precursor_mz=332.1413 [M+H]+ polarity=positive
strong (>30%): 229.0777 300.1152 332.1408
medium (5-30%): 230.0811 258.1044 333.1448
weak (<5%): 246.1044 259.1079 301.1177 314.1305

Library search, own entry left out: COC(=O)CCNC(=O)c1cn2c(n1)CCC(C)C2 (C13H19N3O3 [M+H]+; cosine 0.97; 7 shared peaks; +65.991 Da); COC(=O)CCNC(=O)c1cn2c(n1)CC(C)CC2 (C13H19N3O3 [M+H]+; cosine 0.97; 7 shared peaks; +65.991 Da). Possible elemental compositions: C17H18FN3O3 (+2.4 ppm), C13H17N9S (+3.8 ppm), C12H18F5N3O2 (+6.4 ppm), C10H21N9S2 (-6.4 ppm), C10H15F2N9O2 (+7.1 ppm); 56 CHNOPSFCl formulas within 10 ppm. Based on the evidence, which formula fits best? C17H18FN3O3. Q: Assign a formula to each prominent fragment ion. 314.1305 C17H17FN3O2+, 300.1152 C16H15FN3O2+, 258.1044 C14H13FN3O+, 246.1044 C13H13FN3O+, 229.0777 C13H10FN2O+. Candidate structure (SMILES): COC(=O)CCNC(=O)c1nn(-c2ccc(F)cc2)c2c1CCC2. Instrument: Bruker timsTOF Pro 2. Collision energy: 20 eV. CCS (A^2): 179.3.
